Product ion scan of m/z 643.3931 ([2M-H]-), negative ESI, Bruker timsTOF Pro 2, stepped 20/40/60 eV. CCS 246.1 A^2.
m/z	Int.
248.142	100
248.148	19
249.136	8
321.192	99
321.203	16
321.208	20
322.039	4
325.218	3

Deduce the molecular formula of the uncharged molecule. C16H26N4O3. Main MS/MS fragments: 321.192 C16H25N4O3-, 249.136 C12H17N4O2-, 248.142 C13H18N3O2-. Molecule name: 2-[1-(3-tert-butyl-1H-pyrazole-4-carbonyl)-3-hydroxypiperidin-3-yl]-N-methylacetamide. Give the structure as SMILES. CNC(=O)CC1(O)CCCN(C(=O)c2c[nH]nc2C(C)(C)C)C1.
